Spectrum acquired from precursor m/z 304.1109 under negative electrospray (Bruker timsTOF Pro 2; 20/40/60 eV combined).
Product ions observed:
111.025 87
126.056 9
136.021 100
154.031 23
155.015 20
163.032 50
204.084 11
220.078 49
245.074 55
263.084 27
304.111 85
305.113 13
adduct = [M-H]-
formula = C15H16FN3O3
name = 4-fluoro-2-[2-(3-methyl-1,2,4-oxadiazol-5-yl)piperidine-1-carbonyl]phenol
smiles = Cc1noc(C2CCCCN2C(=O)c2cc(F)ccc2O)n1
